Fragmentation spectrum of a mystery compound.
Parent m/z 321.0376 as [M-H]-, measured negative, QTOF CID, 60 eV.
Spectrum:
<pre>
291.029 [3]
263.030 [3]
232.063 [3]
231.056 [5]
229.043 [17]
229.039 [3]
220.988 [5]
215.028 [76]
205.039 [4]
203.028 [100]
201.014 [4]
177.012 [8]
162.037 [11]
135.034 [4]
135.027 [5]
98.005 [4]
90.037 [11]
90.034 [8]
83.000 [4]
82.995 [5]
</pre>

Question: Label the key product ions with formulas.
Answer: 263.030 C12H11N2OS2-, 203.028 C10H7N2OS-, 177.012 C8H5N2OS-, 82.995 C4H3S-
Question: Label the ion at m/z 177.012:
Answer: C8H5N2OS-
Question: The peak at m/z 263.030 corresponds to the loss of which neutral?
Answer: C2H2O2
Question: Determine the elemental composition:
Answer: C14H14N2O3S2
Question: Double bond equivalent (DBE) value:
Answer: 9
Question: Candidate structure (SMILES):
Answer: C1CCCc2sc3nc(SC4CCOC4=O)[nH]c(=O)c3c21
